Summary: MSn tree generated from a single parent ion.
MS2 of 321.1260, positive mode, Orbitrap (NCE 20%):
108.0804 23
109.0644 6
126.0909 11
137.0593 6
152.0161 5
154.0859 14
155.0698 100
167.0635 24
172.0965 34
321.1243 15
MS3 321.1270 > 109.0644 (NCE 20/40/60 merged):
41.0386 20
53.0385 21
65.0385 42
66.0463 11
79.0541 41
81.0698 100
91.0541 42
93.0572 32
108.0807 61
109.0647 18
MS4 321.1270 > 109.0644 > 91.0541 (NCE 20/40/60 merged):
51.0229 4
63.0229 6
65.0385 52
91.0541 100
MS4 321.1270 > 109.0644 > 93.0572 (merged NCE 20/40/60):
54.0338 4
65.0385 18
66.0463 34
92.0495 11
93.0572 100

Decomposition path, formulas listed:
C16H21N2O3S+ -(C9H12N2O2S)-> C7H9O+ -(H2O)-> C7H7+
ADDUCT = [M+H]+
FORMULA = C16H20N2O3S
SMILES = C1C(CC(=O)NC(=S)Nc2cccc(C)c2)C(=O)OC1(C)C
